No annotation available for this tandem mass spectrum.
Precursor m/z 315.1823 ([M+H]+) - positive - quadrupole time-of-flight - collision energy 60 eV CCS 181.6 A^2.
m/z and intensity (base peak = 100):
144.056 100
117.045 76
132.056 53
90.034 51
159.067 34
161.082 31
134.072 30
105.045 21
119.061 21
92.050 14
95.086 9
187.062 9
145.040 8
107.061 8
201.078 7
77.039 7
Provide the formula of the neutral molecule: C17H22N4O2
Putative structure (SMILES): CCC1CC(CC(=O)Nc2cccc(-c3nnc[nH]3)c2)CCO1
